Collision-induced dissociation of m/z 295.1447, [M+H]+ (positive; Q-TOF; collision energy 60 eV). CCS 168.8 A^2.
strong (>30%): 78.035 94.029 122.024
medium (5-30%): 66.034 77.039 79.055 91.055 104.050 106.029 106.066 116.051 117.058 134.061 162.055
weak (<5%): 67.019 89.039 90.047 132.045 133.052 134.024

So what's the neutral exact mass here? 294.1368. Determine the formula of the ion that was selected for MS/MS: C18H19N2O2+. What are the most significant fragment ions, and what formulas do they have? 162.055 C9H8NO2+; 122.024 C6H4NO2+; 117.058 C8H7N+; 106.066 C7H8N+; 106.029 C6H4NO+; 94.029 C5H4NO+; 78.035 C5H4N+; 77.039 C6H5+. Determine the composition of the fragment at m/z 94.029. C5H4NO+. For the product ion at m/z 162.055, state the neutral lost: C9H11N. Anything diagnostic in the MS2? 91.055 = benzyl/tropylium; 77.039 = phenyl. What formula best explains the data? C18H18N2O2. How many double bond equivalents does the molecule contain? 11. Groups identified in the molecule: amide, benzene ring, pyridine. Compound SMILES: CC1CN(C(=O)c2cccn(C3CC3)c2=O)c2ccccc21.
